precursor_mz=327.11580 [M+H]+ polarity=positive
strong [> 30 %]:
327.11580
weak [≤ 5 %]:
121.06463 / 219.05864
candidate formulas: C18H18N2O2S (-1.2 ppm), C13H21F2O5P (-2.9 ppm), C26H14 (-3.1 ppm), C20H19ClO2 (+3.6 ppm), C11H20F5O3P (+4.6 ppm); 33 CHNOPSFCl formulas within 5 ppm
formula: C18H18N2O2S
fragments: 219.05864 C11H11N2OS+, 121.06463 C8H9O+
rdbe: 11
smiles: COc1ccc(Nc2nc(Cc3cccc(OC)c3)cs2)cc1
instrument: Orbitrap ID-X
collision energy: NCE 20%
